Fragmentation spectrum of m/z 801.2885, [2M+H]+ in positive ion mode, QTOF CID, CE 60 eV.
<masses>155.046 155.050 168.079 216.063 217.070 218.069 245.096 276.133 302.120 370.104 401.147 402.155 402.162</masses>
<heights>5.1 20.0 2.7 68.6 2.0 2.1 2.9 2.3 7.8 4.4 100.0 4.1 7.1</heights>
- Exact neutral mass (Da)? 400.1399
- What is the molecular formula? C22H19F3N2O2
- Resolved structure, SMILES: CN(Cc1ccc(C(=O)NCC(F)(F)F)cc1)C(=O)c1ccc2ccccc2c1
